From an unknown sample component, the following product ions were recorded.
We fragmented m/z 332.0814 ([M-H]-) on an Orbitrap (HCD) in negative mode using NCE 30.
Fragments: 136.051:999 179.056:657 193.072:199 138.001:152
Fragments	193.072 C8H9N4O2-, 179.056 C7H7N4O2-, 138.001 C6H4NOS-
Formula	C14H15N5O3S
Smiles	O=c1c2c(ncn2CC(=O)NCc2ccsc2)n(C)c(=O)n1C
